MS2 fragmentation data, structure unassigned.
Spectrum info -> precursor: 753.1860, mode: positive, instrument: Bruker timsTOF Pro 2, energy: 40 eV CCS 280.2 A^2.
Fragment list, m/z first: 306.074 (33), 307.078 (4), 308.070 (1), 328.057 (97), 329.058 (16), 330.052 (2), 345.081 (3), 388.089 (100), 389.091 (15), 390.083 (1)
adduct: [2M+Na]+
neutral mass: 365.0980
precursor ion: C30H38N10NaO4S4+
formula: C15H19N5O2S2
rdbe: 9
groups: amide, imide, urea, thioether, thiophene, pyrimidine
smiles: CC(Sc1nc(N)c2c3c(sc2n1)CCCCC3)C(=O)NC(N)=O
